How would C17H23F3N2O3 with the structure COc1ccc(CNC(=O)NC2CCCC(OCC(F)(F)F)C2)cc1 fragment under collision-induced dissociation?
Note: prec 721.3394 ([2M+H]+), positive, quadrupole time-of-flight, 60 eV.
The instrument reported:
ProductMz	rel_int	ion
81.0697	0.09	C6H9+
98.0964	0.10	C6H12N+
121.0652	1.00	C8H9O+
198.1109	0.65	C8H15F3NO+
224.0886	0.03
261.1592	0.04	C15H21N2O2+
Ion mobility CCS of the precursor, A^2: 266.2
